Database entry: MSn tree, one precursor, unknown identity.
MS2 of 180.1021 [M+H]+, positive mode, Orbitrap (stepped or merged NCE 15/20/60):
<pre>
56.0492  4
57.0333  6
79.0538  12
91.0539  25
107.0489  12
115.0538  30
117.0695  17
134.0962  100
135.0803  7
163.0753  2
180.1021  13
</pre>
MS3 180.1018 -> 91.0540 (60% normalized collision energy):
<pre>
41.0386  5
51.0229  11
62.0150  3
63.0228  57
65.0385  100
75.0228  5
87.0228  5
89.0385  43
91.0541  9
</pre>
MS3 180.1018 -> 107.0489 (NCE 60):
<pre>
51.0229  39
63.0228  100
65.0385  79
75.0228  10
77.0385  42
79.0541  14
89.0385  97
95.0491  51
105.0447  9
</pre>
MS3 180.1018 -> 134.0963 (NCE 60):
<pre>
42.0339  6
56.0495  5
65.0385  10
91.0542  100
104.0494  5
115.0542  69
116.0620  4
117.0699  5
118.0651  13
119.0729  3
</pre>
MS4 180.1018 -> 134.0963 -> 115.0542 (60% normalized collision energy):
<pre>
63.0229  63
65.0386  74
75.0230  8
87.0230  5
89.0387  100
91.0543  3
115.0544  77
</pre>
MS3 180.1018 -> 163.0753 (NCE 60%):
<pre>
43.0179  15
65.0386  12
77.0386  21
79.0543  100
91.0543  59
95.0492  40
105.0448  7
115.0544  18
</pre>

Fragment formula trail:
C10H14NO2+ -(C3H7NO2)-> C7H7+
C10H14NO2+ -(CH2O2)-> C9H12N+ -(H5N)-> C9H7+
C10H14NO2+ -(H3N)-> C10H11O2+
1. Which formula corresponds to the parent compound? C10H13NO2
2. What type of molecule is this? Phenylpropanoids and polyketides > Phenylpropanoic acids
3. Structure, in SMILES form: CC(c1ccccc1)C(N)C(=O)O
